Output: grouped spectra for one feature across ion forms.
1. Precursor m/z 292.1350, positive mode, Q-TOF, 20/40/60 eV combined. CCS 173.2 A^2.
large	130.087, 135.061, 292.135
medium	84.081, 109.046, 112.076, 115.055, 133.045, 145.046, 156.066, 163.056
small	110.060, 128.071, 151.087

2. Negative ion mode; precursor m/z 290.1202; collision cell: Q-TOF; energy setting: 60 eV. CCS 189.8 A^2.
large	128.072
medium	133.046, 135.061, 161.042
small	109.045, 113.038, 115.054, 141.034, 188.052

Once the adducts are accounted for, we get 291.1277 from 292.1350 as [M+H]+, 291.1275 from 290.1202 as [M-H]-.
{"formula": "C16H18FNO3", "fragments": "from the [M+H]+ precursor, 163.056 C10H8FO+, 135.061 C9H8F+, 130.087 C6H12NO2+, 115.055 C9H7+, 112.076 C6H10NO+", "smiles": "O=C(O)C1CCN(C(=O)CC=Cc2cccc(F)c2)CC1"}
